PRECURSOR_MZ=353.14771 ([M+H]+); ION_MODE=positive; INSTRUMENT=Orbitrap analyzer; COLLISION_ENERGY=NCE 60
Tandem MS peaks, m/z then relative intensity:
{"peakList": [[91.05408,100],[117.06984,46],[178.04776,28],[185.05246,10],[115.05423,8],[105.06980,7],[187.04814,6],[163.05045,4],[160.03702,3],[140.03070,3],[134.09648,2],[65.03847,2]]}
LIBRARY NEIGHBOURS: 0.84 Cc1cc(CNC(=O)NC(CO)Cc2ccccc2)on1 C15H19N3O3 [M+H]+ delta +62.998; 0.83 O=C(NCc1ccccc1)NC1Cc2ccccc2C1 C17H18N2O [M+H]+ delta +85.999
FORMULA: C18H19F3N2O2
PRECURSOR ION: C18H20F3N2O2+
FRAGMENTS: 185.05246 C8H7F2N2O+, 117.06984 C9H9+, 115.05423 C9H7+, 105.06980 C8H9+, 91.05408 C7H7+
GROUPS: amide, methoxy, benzene ring, pyridine, trifluoromethyl
SMILES: COCC(Cc1ccccc1)NC(=O)Cc1cccc(C(F)(F)F)n1
